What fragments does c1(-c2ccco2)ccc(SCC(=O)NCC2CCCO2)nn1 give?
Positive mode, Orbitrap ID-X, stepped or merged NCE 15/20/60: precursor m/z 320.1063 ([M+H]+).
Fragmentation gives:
91.054/0.06
163.021/0.04
191.027/0.58
219.022/1.00
320.107/0.02
